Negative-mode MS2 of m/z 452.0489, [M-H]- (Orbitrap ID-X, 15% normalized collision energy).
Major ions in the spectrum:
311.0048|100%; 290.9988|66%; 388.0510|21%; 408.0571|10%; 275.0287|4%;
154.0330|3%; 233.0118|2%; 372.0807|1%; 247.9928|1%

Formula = C19H17ClFN3O5S
Fragments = 408.0571 C18H16ClFN3O3S-, 388.0510 C18H12ClFN3O4-, 290.9988 C13H5ClFN2O3-, 154.0330 C7H8NOS-
Class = Carboxylic acids and derivatives / Amino acids, peptides, and analogues
Smiles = Cc1onc(-c2c(F)cccc2Cl)c1C(=O)NC1C(=O)N2C1SC(C)(C)C2C(=O)O
Name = Flucloxacillin
